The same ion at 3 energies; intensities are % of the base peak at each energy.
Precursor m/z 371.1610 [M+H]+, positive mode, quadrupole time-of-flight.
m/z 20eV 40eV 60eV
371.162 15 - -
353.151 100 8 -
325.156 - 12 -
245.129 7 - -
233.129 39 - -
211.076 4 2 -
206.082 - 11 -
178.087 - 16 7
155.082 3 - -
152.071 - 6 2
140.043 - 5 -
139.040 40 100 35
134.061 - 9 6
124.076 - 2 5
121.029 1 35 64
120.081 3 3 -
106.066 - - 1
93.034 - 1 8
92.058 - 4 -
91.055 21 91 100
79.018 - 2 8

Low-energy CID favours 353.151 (C20H21N2O4+), whereas high-energy CID favours 91.055 (C7H7+).
Q: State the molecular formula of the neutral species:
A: C20H22N2O5
Q: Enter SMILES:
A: Cc1oc(CN(C)C(=O)C2CC(=O)N(Cc3ccccc3)C2)cc1C(=O)O
